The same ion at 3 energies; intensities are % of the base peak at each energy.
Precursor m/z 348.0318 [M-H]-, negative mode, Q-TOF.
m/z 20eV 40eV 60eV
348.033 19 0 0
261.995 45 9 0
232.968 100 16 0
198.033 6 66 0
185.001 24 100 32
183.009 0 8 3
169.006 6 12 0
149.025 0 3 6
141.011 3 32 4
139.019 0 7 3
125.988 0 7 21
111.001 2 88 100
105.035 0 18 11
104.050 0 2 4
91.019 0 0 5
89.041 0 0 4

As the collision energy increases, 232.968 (C8H6ClO4S-) gives way to 111.001 (C6H4Cl-) as the dominant ion.
Exercise: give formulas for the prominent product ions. 261.995 C9H9ClNO4S-; 232.968 C8H6ClO4S-; 169.006 C8H6ClO2-; 141.011 C7H6ClO-; 111.001 C6H4Cl-; 105.035 C7H5O-
Anyone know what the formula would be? C13H16ClNO6S
Output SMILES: CCC(C(=O)O)N(C)S(=O)(=O)c1ccc(C(=O)OC)c(Cl)c1
